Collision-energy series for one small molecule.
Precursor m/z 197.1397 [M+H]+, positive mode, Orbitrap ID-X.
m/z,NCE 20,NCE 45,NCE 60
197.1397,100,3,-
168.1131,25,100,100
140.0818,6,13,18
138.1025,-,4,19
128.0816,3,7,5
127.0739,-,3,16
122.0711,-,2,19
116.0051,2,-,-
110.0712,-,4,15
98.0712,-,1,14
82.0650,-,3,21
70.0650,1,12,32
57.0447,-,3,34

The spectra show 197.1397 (C9H17N4O+) as the strongest signal at low energy, with 168.1131 (C8H14N3O+) taking its place at high energy.
Identify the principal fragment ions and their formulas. 168.1131 C8H14N3O+; 140.0818 C6H10N3O+; 138.1025 C7H12N3+; 127.0739 C5H9N3O+; 122.0711 C6H8N3+; 110.0712 C5H8N3+; 98.0712 C4H8N3+; 82.0650 C5H8N+
MolecularFormula: C9H16N4O
Enter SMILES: Cn1c(CO)nnc1C1CCCNC1
